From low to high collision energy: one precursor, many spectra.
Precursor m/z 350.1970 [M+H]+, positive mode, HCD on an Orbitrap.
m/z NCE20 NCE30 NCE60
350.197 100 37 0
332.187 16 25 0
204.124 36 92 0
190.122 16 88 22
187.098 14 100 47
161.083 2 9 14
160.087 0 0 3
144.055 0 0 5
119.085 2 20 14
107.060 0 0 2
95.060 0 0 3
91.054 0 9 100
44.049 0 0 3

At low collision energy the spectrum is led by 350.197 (C20H24N5O+); at high energy, 91.054 (C7H7+) takes over.
fragments: 332.187 C20H22N5+, 204.124 C10H14N5+, 190.122 C12H16NO+, 187.098 C10H11N4+, 119.085 C9H11+, 91.054 C7H7+
formula: C20H23N5O
smiles: N(CCNc1ccc(-n2cccc2)nn1)C(=O)C(CC)c1ccccc1
